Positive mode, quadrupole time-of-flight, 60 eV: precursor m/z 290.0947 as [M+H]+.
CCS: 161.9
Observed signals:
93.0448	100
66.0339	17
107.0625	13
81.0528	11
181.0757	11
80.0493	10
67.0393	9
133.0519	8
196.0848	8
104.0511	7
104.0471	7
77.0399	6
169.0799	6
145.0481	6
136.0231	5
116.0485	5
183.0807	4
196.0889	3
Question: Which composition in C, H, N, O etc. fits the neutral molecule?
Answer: C14H15N3O2S
Question: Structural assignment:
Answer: Cc1cnc(C(=O)Nc2ccccc2CS(C)=O)cn1
